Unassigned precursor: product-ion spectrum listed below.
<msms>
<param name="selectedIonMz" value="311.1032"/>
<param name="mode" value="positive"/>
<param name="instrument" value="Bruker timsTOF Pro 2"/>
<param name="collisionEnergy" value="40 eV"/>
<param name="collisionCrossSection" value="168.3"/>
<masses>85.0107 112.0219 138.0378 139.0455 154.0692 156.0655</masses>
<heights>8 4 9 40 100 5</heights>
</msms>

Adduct [M+H]+ -> M = 311.1032 - 1.0073 = 310.0959 Da
Of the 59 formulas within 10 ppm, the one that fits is C15H16F2N2OS (+2.5 ppm, RDBE 8).
Major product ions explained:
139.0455 C7H9NS+, loss of C8H8F2NO
112.0219 C5H6NS+, loss of C10H11F2NO
The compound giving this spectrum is 2,3-difluoro-N-{1-[2-(propan-2-yl)-1,3-thiazol-4-yl]ethyl}benzamide, C15H16F2N2OS, SMILES CC(C)c1nc(C(C)NC(=O)c2cccc(F)c2F)cs1.
